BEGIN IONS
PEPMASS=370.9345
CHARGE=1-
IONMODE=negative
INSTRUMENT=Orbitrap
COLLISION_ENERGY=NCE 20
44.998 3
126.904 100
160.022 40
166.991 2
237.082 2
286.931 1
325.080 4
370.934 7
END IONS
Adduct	[M-H]-
Neutral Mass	371.9429
Formula	C12H9IN2O2S
Fragments	126.904 I-
Smiles	c1(I)ccccc1C(=O)NNC(=O)c1cccs1
Name	2-iodo-N'-(2-thienylcarbonyl)benzohydrazide
